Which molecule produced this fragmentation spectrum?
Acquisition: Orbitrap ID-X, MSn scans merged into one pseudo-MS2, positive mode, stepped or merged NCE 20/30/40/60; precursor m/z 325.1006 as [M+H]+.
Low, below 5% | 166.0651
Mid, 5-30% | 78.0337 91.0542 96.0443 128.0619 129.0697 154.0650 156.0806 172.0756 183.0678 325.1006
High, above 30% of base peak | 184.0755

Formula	C18H16N2O2S
Name	N-[(2-PHENOXYPYRIDIN-3-YL)METHYL]-2-(THIOPHEN-3-YL)ACETAMIDE
Smiles	O=C(Cc1ccsc1)NCc1cccnc1Oc1ccccc1
